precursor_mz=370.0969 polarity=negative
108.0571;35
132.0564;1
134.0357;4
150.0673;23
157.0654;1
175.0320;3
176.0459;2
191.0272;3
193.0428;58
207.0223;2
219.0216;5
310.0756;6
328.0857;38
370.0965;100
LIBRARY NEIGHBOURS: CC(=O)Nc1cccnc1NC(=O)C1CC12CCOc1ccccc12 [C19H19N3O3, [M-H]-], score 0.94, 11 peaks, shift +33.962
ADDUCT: [M-H]-
FORMULA: C19H18ClN3O3
FRAGMENTS: 328.0857 C17H15ClN3O2-; 193.0428 C11H10ClO-; 108.0571 C5H6N3-
SMILES: CC(=O)Nc1ncccc1NC(=O)C1CC12CCOc1ccc(Cl)cc12
INSTRUMENT: Bruker timsTOF Pro 2
COLLISION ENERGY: 20/40/60 eV combined
CCS: 189.6
